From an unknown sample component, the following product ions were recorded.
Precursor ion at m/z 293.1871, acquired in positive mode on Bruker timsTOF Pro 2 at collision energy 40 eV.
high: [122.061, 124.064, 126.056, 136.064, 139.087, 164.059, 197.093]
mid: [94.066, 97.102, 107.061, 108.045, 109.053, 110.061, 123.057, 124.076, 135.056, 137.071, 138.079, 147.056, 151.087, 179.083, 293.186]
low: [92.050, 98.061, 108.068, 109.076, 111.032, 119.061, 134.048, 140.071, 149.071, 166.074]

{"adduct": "[M+H]+", "neutral_mass": "292.1787", "formula": "C16H24N2O3", "smiles": "COc1ccc(N(C)C(=O)COC2CCC(C)CC2)cn1"}
